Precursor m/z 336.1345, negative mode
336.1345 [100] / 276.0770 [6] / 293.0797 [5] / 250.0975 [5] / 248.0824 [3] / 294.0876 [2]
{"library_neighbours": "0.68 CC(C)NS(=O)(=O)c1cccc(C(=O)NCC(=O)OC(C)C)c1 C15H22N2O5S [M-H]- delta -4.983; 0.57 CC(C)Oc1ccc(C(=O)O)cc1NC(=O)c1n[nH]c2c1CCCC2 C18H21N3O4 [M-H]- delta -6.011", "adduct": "[M-H]-", "neutral_mass": "337.1426", "formula": "C19H19N3O3", "groups": "ester, phenol, aniline nitrogen, benzene ring, pyridine", "smiles": "c12ccc(C)nc1ncc(C(=O)OC(C)C)c2Nc1ccc(O)cc1", "name": "PROPAN-2-YL 4-[(4-HYDROXYPHENYL)AMINO]-7-METHYL-1,8-NAPHTHYRIDINE-3-CARBOXYLATE", "instrument": "Orbitrap ID-X", "collision_energy": "NCE 20"}
